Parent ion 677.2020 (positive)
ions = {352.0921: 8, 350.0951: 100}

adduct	[2M+Na]+
formula	C14H18FN3O3S
precursor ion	C28H36F2N6NaO6S2+
instrument	Bruker timsTOF Pro 2
collision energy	20 eV
ccs	246.4
